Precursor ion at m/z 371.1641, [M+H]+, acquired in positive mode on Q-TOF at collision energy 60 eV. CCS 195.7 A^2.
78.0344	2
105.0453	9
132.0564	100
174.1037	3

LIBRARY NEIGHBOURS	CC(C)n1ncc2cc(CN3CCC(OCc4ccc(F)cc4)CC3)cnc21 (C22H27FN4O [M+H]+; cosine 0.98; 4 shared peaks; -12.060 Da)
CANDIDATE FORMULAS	C10H23F5N6OS (-1.6 ppm), C20H23ClN4O (+2.1 ppm), C14H25ClF2N4O3 (-4.1 ppm), C19H27ClO5 (+5.7 ppm), C18H27O6P (+6.2 ppm); 85 CHNOPSFCl formulas within 10 ppm
FORMULA	C20H23ClN4O
PRECURSOR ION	C20H24ClN4O+
FRAGMENTS	132.0564 C7H6N3+
SMILES	c1cccc(OC2CCN(Cc3cnc4c(cnn4C(C)C)c3)C2)c1Cl
